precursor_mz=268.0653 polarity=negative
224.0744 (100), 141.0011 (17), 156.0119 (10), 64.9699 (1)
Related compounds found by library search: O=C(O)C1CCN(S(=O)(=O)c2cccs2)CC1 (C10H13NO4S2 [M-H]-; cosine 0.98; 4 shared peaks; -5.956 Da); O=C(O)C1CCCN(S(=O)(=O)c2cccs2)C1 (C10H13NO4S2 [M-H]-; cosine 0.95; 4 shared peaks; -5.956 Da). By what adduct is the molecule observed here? [M-H]-. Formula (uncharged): C12H15NO4S. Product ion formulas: 224.0744 C11H14NO2S-, 156.0119 C6H6NO2S-, 141.0011 C6H5O2S-. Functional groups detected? carboxylic acid, sulfonamide, benzene ring, piperidine. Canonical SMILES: O=C(O)C1CCCN(S(=O)(=O)c2ccccc2)C1. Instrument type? Orbitrap ID-X. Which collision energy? NCE 30.
